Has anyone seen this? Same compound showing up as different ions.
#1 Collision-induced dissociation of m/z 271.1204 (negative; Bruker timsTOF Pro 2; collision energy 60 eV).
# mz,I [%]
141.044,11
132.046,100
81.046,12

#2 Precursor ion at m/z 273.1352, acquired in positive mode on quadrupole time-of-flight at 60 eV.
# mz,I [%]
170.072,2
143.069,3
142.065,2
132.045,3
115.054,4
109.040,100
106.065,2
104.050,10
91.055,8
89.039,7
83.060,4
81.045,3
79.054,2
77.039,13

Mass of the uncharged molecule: 272.1277 from 271.1204 as [M-H]-, 272.1279 from 273.1352 as [M+H]+.
Formula	C14H16N4O2
Fragments	from the [M-H]- precursor, 132.046 C8H6NO-; 81.046 C4H5N2-
Smiles	CNC(=O)c1ccc(C)c(NC(=O)c2ccnn2C)c1
Name	1-methyl-N-[2-methyl-5-(methylcarbamoyl)phenyl]-1H-pyrazole-5-carboxamide
